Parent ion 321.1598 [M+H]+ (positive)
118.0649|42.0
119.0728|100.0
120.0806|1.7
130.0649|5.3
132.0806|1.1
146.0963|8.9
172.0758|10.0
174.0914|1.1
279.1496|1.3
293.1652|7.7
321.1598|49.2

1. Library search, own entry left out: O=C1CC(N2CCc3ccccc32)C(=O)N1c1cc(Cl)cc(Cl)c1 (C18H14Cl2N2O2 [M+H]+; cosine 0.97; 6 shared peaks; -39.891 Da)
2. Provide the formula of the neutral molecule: C20H20N2O2
3. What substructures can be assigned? imide, aniline nitrogen, benzene ring
4. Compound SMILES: CCc1ccccc1N1C(=O)CC(N2CCc3ccccc32)C1=O
5. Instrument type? Orbitrap ID-X
6. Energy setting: stepped or merged NCE 20/30/60
